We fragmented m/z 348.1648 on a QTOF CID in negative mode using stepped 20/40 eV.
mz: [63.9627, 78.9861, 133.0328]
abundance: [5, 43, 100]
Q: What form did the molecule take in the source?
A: [M-H]-
Q: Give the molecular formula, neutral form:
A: C19H27NO3S
Q: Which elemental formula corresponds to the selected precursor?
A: C19H26NO3S-
Q: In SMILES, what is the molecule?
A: Cc1ccc(C2(CNC(=O)C3(S(C)(=O)=O)CCC3)CCC2)cc1C
